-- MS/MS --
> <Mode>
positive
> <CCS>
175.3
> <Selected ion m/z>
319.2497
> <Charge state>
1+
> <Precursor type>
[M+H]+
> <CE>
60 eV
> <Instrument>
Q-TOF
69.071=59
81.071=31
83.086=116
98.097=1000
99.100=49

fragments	98.097 C6H12N+, 83.086 C6H11+, 81.071 C6H9+, 69.071 C5H9+
formula	C18H30N4O
smiles	CC1CC(C(=O)N2CCCC(n3ccnn3)CC2)CC(C)(C)C1
